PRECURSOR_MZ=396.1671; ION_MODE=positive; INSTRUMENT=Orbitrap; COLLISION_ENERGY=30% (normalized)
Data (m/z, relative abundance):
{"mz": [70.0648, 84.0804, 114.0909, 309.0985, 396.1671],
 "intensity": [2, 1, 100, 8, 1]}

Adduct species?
[M+H]+
Enter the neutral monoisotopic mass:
395.1594
Can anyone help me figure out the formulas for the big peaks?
309.0985 C16H13N4O3+; 114.0909 C6H12NO+
Deduce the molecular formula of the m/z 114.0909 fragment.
C6H12NO+
What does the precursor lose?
C4H9NO (morpholine) to 309.0985
Elemental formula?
C20H21N5O4
Chemical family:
Benzimidazoles
Translate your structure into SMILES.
O=C(Nc1nc2ccccc2n1CCN1CCOCC1)c1cccc([N+](=O)[O-])c1
Which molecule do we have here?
IRAK-1-4 Inhibitor I
